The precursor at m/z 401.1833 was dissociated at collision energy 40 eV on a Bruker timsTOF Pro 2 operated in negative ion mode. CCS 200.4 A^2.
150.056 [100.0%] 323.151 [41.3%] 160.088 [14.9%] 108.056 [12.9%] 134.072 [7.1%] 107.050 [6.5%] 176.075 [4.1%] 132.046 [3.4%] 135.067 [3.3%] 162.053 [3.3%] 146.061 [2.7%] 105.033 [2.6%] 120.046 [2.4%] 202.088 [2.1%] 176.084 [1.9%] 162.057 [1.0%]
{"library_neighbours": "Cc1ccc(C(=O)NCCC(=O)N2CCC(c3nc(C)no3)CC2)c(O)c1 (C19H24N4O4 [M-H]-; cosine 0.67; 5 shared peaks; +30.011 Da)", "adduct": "[M+HCOO]-", "candidate_formulas": "C19H24N4O3 (+0.7 ppm), C13H26F2N4O5 (-5.7 ppm), C12H29N4O6P (+7.4 ppm), C17H31F3S2 (+8.9 ppm); 51 CHNOPSFCl formulas within 10 ppm", "formula": "C19H24N4O3", "smiles": "COC1CC(CNC(=O)c2cccc(CO)c2)N(c2cc(C)ncn2)C1"}
